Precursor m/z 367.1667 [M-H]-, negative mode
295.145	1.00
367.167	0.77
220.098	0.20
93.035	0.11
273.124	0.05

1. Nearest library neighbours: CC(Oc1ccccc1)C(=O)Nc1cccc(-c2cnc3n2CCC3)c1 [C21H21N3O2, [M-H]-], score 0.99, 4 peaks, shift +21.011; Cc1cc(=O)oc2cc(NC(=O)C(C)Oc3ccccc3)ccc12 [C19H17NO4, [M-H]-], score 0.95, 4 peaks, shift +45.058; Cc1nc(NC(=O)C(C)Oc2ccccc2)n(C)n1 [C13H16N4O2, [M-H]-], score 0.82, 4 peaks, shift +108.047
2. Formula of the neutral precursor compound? C21H24N2O4
3. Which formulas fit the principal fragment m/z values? 295.145 C18H19N2O2-, 273.124 C15H17N2O3-, 93.035 C6H5O-
4. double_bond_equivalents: 11
5. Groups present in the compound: amide; benzene ring; morpholine
6. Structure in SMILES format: CC(Oc1ccccc1)C(=O)Nc1ccc(CC(=O)N2CCOCC2)cc1
7. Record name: N-{4-[2-(morpholin-4-yl)-2-oxoethyl]phenyl}-2-phenoxypropanamide
8. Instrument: Bruker timsTOF Pro 2
9. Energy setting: 20 eV
10. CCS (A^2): 197.3
